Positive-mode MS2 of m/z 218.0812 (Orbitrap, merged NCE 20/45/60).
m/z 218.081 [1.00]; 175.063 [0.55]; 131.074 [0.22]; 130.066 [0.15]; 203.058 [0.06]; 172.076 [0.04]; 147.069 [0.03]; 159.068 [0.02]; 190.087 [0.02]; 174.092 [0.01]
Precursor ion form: [M+H]+
Which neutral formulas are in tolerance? C12H11NO3 (+0.1 ppm), C10H13F2NS (+1.1 ppm), C7H12ClN5O (+4.1 ppm), C7H14F3NOS (-4.1 ppm), C6H12N5O2P (+4.9 ppm)
Formula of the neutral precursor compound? C12H11NO3
Key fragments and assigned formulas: 203.058 C11H9NO3+, 175.063 C10H9NO2+, 172.076 C11H10NO+, 131.074 C9H9N+, 130.066 C9H8N+
Enter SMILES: COc1ccc2nc(C)cc(C(=O)O)c2c1
